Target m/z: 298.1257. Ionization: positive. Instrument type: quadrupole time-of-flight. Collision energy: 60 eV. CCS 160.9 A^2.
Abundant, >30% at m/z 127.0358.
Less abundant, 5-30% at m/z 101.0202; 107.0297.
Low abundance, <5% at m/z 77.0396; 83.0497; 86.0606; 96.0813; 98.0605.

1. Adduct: [M+H]+
2. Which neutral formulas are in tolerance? C12H18F3NO4 (-1.2 ppm), C15H17F2NO3 (+2.6 ppm), C10H20FN3O4S (+8.6 ppm), C12H21F2NO3S (-8.7 ppm), C13H17ClFN5 (+9.3 ppm); 28 CHNOPSFCl formulas within 10 ppm
3. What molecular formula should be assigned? C15H17F2NO3
4. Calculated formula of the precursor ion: C15H18F2NO3+
5. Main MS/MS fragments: 127.0358 C7H5F2+
6. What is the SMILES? O=C(Cc1cc(F)ccc1F)N1CCOCC12CCOC2
7. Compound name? 2-(2,5-difluorophenyl)-1-{2,9-dioxa-6-azaspiro[4.5]decan-6-yl}ethan-1-one
